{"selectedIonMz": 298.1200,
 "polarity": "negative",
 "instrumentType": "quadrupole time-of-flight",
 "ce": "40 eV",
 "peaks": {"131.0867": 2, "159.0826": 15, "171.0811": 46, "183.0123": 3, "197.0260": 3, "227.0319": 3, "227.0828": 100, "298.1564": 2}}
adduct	[M-H]-
formula	C16H17N3O3
smiles	CCc1nonc1NC(=O)c1oc2cc(C)c(C)cc2c1C
